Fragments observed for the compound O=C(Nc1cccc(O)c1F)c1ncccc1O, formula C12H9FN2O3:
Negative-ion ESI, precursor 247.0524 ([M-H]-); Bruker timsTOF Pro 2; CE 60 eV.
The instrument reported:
119.0250 (100.0); 105.0213 (87.6); 126.0365 (39.9); 78.0350 (38.4); 90.0338 (23.1); 134.0370 (18.6); 126.0322 (17.1); 116.0511 (10.2)
